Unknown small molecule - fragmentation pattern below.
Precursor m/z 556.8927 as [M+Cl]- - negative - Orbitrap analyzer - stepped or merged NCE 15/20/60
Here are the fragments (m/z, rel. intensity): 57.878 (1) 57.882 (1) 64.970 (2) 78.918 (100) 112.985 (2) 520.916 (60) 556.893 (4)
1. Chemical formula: C20H16Br2N2O3S
2. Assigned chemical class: Benzene and substituted derivatives / Anilides
3. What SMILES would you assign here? c1cc(NC(=O)c2ccc(Br)c(S(=O)(=O)NCc3ccccc3)c2)ccc1Br
4. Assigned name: RS-1
